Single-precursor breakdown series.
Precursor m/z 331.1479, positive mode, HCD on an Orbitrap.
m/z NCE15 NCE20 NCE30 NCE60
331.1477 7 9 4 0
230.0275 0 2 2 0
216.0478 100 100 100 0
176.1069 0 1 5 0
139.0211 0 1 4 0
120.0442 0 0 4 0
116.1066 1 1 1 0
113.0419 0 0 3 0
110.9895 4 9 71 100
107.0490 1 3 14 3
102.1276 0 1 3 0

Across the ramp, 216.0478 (C12H10NOS+) is the base peak at the low end and 110.9895 (C5H3OS+) at the high end.
PRECURSOR_TYPE: [M+H]+
Assign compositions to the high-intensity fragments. 216.0478 C12H10NOS+, 110.9895 C5H3OS+
Predicted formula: C18H22N2O2S
Can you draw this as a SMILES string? CC1CN(Cc2ccc(NC(=O)c3cccs3)cc2)CC(C)O1
